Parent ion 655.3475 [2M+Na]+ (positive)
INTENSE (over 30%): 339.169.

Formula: C18H24N2O3
Precursor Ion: C36H48N4NaO6+
Instrument: Bruker timsTOF Pro 2
Collision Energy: 40 eV
Ccs: 250.7
